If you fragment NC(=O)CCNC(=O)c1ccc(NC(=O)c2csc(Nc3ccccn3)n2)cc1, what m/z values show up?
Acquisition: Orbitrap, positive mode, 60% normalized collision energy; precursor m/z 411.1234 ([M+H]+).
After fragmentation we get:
**high** 105.0444	176.0275	222.0331
**mid** 120.0441	121.0281	204.0226
**low** 96.0440	203.0383
